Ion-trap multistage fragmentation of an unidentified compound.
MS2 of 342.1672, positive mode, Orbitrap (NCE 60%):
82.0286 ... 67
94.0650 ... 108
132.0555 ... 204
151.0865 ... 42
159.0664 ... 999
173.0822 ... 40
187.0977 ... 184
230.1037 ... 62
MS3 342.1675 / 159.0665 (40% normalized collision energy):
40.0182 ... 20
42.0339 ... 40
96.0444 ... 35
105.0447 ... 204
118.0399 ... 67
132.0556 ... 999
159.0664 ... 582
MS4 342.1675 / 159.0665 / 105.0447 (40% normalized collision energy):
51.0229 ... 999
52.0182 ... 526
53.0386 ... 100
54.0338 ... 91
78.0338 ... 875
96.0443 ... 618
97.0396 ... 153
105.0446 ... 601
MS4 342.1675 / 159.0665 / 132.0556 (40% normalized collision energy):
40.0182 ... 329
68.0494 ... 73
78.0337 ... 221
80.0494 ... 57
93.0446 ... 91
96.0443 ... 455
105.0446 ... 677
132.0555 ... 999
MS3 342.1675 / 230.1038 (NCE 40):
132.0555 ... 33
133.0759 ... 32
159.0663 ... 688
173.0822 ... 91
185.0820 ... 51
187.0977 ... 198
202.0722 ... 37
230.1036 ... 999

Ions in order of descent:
C16H20N7O2+, minus C8H13N3O2 gives C8H7N4+, minus C2H2N2 gives C6H5N2+
C16H20N7O2+, minus C8H13N3O2 gives C8H7N4+, minus CHN gives C7H6N3+
Adduct: [M+H]+
Formula: C16H19N7O2
Smiles: Cn1c(N2CCC(Nc3ncnn4cccc34)C2)cc(=O)n(C)c1=O
